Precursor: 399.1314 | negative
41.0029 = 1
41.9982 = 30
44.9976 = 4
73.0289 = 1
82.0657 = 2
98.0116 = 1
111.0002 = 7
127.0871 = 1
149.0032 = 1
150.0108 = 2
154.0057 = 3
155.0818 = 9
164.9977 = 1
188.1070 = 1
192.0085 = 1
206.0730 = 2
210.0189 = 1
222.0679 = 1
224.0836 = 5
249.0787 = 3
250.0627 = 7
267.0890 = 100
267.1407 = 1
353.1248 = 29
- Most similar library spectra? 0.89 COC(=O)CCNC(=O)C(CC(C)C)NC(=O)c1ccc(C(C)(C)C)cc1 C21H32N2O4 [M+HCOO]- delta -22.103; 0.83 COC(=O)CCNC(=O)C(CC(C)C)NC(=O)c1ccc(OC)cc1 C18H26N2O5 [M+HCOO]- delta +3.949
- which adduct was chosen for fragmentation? [M+HCOO]-
- Based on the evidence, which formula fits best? C17H23ClN2O4
- Observed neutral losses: CH2O2 (formic acid from the adduct) to 353.1248
- Structure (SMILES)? COC(=O)CCNC(=O)C(CC(C)C)NC(=O)c1ccc(Cl)cc1
- Instrument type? Orbitrap ID-X, MSn scans merged into one pseudo-MS2
- Collision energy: stepped or merged NCE 15/20/40/60
